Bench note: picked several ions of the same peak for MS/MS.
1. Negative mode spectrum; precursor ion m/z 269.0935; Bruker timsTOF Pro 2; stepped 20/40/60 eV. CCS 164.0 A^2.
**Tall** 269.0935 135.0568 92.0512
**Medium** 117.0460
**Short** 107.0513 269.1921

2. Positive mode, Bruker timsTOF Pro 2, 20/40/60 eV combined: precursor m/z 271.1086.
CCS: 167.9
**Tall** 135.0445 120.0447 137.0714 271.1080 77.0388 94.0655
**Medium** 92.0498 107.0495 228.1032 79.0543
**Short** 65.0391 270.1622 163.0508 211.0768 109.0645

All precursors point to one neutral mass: 270.1008 from 269.0935 as [M-H]-; 270.1013 from 271.1086 as [M+H]+.
formula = C15H14N2O3
fragments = from the [M-H]- precursor, 135.0568 C7H7N2O-, 117.0460 C7H5N2-, 92.0512 C6H6N-
smiles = Cc1ccc(O)c(C(=O)Nc2ccc(C(N)=O)cc2)c1
